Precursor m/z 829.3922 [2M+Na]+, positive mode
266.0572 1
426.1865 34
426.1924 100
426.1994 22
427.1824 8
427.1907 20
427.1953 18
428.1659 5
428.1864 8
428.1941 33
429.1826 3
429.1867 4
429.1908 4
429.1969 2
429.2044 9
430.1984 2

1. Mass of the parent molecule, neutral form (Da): 403.2027
2. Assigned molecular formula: C22H30ClN3O2
3. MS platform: Bruker timsTOF Pro 2
4. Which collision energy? 60 eV
